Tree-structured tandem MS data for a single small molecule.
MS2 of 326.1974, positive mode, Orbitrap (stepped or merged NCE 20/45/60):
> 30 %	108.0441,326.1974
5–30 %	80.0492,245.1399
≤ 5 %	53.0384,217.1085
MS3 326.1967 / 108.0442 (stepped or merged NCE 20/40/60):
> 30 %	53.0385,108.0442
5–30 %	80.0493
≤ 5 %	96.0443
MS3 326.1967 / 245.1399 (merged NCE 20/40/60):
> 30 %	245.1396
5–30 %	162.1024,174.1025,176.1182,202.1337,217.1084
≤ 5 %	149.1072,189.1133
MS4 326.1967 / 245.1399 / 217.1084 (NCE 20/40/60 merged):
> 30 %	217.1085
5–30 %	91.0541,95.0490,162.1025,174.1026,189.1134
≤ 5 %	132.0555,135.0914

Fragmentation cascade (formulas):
C18H24N5O+, minus C12H18N4 gives C6H6NO+
C18H24N5O+, minus C5H7N gives C13H17N4O+, minus C2H4 gives C11H13N4O+
{"adduct": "[M+H]+", "formula": "C18H23N5O", "smiles": "Cn1cccc1C(=O)N1CCN(c2cc3c(nn2)CCCC3)CC1"}
